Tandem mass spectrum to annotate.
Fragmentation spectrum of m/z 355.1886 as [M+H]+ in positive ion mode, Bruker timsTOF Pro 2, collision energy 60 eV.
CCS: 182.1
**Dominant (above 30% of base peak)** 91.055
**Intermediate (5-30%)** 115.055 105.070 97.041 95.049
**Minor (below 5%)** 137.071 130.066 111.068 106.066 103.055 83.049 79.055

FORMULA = C18H22N6O2
NAME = N-(2,2-dimethyl-3-phenylpropyl)-1-[(5-methyl-1,2,4-oxadiazol-3-yl)methyl]-1H-1,2,3-triazole-4-carboxamide
SMILES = Cc1nc(Cn2cc(C(=O)NCC(C)(C)Cc3ccccc3)nn2)no1
